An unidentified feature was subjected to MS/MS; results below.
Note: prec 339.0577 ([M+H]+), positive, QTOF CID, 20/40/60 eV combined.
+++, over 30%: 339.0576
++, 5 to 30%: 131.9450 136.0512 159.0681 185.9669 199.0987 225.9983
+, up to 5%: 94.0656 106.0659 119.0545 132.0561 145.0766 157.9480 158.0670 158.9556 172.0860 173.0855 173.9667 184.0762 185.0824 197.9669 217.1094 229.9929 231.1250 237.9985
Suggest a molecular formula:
C12H15BrN6O
Functional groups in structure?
methoxy; aniline nitrogen; pyrrolidine; pyrimidine; aryl bromide
Compound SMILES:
COC1CN(c2ncncc2Br)CC1c1cn(C)nn1
